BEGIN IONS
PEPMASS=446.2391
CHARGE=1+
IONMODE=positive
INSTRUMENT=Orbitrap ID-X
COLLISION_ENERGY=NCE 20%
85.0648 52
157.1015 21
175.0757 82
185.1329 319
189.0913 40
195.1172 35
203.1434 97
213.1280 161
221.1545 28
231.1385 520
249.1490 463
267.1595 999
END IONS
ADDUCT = [M+NH4]+
CANDIDATE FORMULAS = C17H29ClN8O3 (+0.4 ppm), C22H36O4S2 (-0.5 ppm), C21H32O9 (+1.5 ppm), C21H31F2N2O3P (+2.9 ppm), C12H29ClF4N8O2 (+3.4 ppm); 59 CHNOPSFCl formulas within 5 ppm
FORMULA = C21H32O9
FRAGMENTS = 267.1595 C15H23O4+; 249.1490 C15H21O3+; 231.1385 C15H19O2+
CLASS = Prenol lipids / Terpene lactones
GROUPS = lactone; alcohol; glycoside
SMILES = C=C1C(=O)OC2CC(C)=C(C(C)CCCOC3OC(CO)C(O)C(O)C3O)C(O)C12
